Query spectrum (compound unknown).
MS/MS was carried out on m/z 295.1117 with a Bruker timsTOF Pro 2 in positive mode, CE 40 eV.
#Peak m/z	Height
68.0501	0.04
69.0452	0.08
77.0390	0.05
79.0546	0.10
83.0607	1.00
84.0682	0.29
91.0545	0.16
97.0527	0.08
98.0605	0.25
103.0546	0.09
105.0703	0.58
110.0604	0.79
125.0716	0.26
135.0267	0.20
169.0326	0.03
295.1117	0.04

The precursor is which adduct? [M+H]+. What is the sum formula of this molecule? C14H18N2O3S. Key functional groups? sulfonamide, benzene ring. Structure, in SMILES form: CCc1ccccc1S(=O)(=O)NCc1oc(C)nc1C.
